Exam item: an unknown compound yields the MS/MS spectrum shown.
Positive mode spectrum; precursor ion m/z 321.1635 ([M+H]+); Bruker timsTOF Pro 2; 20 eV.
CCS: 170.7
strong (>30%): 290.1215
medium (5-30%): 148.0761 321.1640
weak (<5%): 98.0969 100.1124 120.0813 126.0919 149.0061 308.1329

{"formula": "C17H24N2O2S", "smiles": "CNC(=O)c1ccc(CSCC(=O)N2CCC(C)CC2)cc1"}
